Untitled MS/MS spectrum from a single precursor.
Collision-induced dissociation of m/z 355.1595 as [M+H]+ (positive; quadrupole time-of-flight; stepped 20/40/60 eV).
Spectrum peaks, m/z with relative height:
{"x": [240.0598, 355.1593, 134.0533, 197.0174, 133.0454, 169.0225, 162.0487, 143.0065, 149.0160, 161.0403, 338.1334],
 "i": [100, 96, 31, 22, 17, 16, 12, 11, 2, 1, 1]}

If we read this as [M+H]+, the neutral should be 355.1595 - 1.0073 = 354.1522 Da.
67 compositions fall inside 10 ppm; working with C18H24ClFN2O2 (+3.4 ppm; RDBE 7).
Proposed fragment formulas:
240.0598 C12H12ClFNO+, loss of C6H13NO
197.0174 C10H7ClFO+, loss of C8H18N2O
169.0225 C9H7ClF+, loss of C9H18N2O2
143.0065 C7H5ClF+, loss of C11H20N2O2
134.0533 C9H7F+, loss of C9H18ClN2O2
133.0454 C9H6F+, loss of C9H19ClN2O2
These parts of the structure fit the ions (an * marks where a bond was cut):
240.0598 *CCNC(=O)C1CC1c1c(F)cccc1Cl
197.0174 *C(=O)C1CC1c1c(F)cccc1Cl
169.0225 *C1CC1c1c(F)cccc1Cl
143.0065 *C(*)c1c(F)cccc1Cl
The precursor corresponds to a C18H24ClFN2O2 species with structure O1CCN(CCNC(=O)C2CC2c2c(F)cccc2Cl)C(C)(C)C1.
